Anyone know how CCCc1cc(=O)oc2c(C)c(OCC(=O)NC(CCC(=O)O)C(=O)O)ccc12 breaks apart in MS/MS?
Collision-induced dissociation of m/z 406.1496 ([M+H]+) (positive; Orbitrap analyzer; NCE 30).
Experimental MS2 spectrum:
231.102 = 1.000 C14H15O3+; 170.045 = 0.337 C7H8NO4+; 219.102 = 0.319 C13H15O3+; 259.096 = 0.145 C15H15O4+; 114.055 = 0.102 C5H8NO2+; 360.144 = 0.087 C19H22NO6+; 84.044 = 0.086 C4H6NO+; 203.107 = 0.064 C13H15O2+; 314.139 = 0.061 C18H20NO4+; 142.050 = 0.056 C6H8NO3+; 130.050 = 0.052 C5H8NO3+; 68.049 = 0.032 C4H6N+
